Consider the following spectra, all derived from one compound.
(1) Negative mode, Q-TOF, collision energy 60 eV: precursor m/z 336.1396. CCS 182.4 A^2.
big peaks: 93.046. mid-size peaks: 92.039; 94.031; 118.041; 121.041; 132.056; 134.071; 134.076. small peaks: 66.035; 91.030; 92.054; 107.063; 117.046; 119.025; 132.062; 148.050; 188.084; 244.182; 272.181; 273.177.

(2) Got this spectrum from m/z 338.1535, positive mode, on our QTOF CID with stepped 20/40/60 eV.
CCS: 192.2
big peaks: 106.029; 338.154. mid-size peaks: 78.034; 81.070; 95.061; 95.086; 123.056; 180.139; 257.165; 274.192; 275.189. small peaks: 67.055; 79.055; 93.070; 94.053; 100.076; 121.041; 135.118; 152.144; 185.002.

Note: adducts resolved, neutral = 337.1469 from 336.1396 as [M-H]-; 337.1462 from 338.1535 as [M+H]+.
What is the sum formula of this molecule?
C16H23N3O3S
Product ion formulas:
from the [M-H]- precursor, 121.041 C6H5N2O-, 94.031 C5H4NO-, 93.046 C5H5N2-, 92.039 C5H4N2-, 91.030 C5H3N2-
Any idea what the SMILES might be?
NS(=O)(=O)c1cc(C(=O)N2CCC(CC3CCCC3)C2)ccn1
